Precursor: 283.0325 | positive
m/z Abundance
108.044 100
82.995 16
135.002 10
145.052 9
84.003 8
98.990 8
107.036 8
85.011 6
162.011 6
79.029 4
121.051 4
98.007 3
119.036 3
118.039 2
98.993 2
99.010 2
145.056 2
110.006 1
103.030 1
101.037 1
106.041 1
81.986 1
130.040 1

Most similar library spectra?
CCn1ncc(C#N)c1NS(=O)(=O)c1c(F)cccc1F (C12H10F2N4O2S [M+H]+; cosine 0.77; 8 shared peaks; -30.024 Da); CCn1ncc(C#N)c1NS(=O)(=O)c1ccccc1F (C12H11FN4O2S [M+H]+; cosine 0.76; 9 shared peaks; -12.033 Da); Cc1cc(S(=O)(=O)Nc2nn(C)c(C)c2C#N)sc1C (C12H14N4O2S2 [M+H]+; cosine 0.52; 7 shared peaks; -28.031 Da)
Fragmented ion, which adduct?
[M+H]+
Write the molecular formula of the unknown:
C10H10N4O2S2
Annotated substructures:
nitrile, sulfonamide, thiophene, pyrazole
Deduced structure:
CCn1ncc(C#N)c1NS(=O)(=O)c1cccs1
Instrument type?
Bruker timsTOF Pro 2
Which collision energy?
60 eV
